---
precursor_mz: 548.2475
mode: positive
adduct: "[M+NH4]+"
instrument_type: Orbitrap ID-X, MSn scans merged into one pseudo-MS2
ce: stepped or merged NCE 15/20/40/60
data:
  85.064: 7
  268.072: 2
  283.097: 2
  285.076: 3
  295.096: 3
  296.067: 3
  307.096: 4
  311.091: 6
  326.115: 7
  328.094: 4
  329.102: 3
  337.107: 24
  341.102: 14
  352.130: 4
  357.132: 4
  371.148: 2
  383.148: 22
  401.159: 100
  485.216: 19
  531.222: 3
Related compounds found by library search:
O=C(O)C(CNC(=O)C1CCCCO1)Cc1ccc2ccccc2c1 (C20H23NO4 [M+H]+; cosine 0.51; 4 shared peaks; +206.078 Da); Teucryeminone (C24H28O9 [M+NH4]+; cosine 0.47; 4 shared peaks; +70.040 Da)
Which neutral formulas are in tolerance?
C24H38F4O4S2 (-2.1 ppm), C28H34O10 (-2.9 ppm), C18H38ClF3N4O6S (-3.0 ppm), C23H39ClF3N2O2PS (+5.0 ppm); 208 CHNOPSFCl formulas within 5 ppm
Formula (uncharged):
C28H34O10
What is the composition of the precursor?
C28H38NO10+
Fragmentation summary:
485.216 C27H33O8+; 401.159 C22H25O7+; 383.148 C22H23O6+; 311.091 C18H15O5+; 85.064 C5H9O+
Please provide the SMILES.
COc1cc2c(c(OC)c1OC)-c1c3cc4c(c1OCC(C)C(C)(O)C(=O)OC2C(C)(O)C(C)C3)OCO4
So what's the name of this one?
Gomisin D
